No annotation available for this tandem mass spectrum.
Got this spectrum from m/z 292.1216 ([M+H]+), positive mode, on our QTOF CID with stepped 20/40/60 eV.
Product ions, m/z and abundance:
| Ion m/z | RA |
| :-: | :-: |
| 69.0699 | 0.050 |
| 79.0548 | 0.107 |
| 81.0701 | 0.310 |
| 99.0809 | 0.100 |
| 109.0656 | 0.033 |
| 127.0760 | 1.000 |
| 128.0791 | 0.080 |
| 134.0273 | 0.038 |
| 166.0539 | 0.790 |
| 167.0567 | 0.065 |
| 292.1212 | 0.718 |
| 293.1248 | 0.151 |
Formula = C12H21NO5S
Smiles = COC1CS(=O)(=O)CC1NC(=O)C1CCOC(C)C1
Name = N-(4-methoxy-1,1-dioxo-1lambda6-thiolan-3-yl)-2-methyloxane-4-carboxamide
